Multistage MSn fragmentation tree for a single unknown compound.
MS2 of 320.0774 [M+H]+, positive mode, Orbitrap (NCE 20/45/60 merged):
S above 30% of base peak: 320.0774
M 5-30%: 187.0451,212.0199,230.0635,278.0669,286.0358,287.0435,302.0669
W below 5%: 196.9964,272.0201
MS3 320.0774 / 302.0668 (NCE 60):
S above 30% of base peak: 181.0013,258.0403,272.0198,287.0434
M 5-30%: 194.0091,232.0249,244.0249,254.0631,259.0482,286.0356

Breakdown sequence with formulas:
C16H18NO2S2+, minus H2O gives C16H16NOS2+
{"formula": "C16H17NO2S2", "smiles": "COc1ccc(-n2c(C)cc(SC)c(C(C)=O)c2=S)cc1"}
